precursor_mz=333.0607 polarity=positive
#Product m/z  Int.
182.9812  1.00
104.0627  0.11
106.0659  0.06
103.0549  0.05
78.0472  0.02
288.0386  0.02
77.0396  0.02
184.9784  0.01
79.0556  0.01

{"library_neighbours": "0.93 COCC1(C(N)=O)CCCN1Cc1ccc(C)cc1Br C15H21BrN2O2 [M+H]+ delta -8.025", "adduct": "[M+H]+", "formula": "C16H17BrN2O", "precursor_ion": "C16H18BrN2O+", "smiles": "Cc1cccc(CNC(C(N)=O)c2ccccc2)c1Br", "name": "2-{[(2-bromo-3-methylphenyl)methyl]amino}-2-phenylacetamide", "instrument": "Bruker timsTOF Pro 2", "collision_energy": "40 eV", "ccs": "164.8"}
